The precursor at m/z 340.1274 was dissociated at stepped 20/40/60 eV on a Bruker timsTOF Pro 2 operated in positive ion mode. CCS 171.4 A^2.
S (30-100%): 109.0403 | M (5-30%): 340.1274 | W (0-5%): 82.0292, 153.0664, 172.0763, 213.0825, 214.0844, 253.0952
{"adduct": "[M+H]+", "candidate_formulas": "C10H22Cl2F3N5 (-0.9 ppm), C16H16F3N3O2 (+2.0 ppm), C8H20F3N5O4S (+3.9 ppm), C11H17ClF3N7 (+4.5 ppm); 64 CHNOPSFCl formulas within 10 ppm", "formula": "C16H16F3N3O2", "fragments": "153.0664 C7H9N2O2+", "smiles": "Cn1cc(C(=O)N2CCOC(c3ccccc3C(F)(F)F)C2)cn1"}
